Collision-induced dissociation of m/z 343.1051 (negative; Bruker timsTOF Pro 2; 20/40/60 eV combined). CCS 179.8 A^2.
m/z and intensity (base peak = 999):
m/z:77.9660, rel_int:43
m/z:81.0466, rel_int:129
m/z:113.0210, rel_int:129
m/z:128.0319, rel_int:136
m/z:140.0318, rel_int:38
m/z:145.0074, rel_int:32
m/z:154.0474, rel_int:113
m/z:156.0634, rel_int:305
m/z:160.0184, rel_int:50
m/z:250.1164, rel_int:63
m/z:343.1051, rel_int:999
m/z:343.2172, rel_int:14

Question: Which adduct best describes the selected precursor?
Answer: [M-H]-
Question: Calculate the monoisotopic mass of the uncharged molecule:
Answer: 344.1119
Question: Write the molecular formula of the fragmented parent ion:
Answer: C14H17F2N4O2S-
Question: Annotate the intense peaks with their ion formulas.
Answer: 160.0184 C4H6N3O2S-, 156.0634 C8H8F2N-, 154.0474 C8H6F2N-, 128.0319 C6H4F2N-, 113.0210 C6H3F2-
Question: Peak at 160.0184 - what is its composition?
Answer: C4H6N3O2S-
Question: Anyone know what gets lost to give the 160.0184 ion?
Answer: C10H11F2N
Question: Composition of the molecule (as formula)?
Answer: C14H18F2N4O2S
Question: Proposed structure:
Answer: CCN(CCNS(=O)(=O)c1cnn(C)c1)c1ccc(F)c(F)c1
